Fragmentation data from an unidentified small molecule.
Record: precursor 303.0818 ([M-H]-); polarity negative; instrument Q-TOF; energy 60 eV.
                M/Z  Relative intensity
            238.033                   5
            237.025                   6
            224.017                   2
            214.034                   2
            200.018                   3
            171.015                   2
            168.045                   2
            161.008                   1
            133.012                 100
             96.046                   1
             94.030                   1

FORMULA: C15H16N2O3S
SMILES: NC(=O)C1(O)CCCN(C(=O)c2cccc3ccsc23)C1
